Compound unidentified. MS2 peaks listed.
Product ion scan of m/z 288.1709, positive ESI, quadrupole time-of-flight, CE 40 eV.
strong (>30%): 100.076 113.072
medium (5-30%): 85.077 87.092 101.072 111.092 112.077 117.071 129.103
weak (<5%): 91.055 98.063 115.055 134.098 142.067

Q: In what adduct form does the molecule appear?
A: [M+H]+
Q: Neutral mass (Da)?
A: 287.1634
Q: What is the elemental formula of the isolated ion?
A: C16H22N3O2+
Q: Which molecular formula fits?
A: C16H21N3O2
Q: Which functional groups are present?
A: lactam; urea; benzene ring
Q: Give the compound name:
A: 4-methyl-5-oxo-N-[(1R,2S)-2-phenylcyclopropyl]-1,4-diazepane-1-carboxamide
Q: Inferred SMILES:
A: CN1CCN(C(=O)NC2CC2c2ccccc2)CCC1=O
